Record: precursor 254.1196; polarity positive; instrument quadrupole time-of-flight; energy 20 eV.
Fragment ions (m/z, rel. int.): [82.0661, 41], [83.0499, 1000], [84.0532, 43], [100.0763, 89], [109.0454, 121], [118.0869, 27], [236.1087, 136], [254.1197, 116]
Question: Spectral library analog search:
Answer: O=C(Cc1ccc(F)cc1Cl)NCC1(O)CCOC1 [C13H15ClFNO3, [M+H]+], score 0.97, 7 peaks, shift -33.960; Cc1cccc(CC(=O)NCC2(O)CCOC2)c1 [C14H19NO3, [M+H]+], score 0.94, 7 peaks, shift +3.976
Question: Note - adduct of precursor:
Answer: [M+H]+
Question: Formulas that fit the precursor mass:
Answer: C6H16FN7OS (+0.9 ppm), C8H20ClN5S (-1.9 ppm), C13H16FNO3 (+3.6 ppm), C9H15N7S (+5.4 ppm), C16H15NO2 (+8.1 ppm); 15 CHNOPSFCl formulas within 10 ppm
Question: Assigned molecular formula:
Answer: C13H16FNO3
Question: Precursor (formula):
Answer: C13H17FNO3+
Question: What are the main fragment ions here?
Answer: 236.1087 C13H15FNO2+, 109.0454 C7H6F+, 100.0763 C5H10NO+, 83.0499 C5H7O+, 82.0661 C5H8N+
Question: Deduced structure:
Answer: O=C(Cc1cccc(F)c1)NCC1(O)CCOC1
